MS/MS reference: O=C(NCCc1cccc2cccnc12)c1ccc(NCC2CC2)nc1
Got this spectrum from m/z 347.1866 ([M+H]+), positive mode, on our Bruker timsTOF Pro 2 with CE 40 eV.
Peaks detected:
106.0526:4[C6H6N2+] 121.0402:36[C6H5N2O+] 133.0401:9[C7H5N2O+] 146.0605:5[C9H8NO+] 147.0558:6[C8H7N2O+] 156.0817:6[C11H10N+] 175.0874:100[C10H11N2O+]
Collision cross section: 192.1
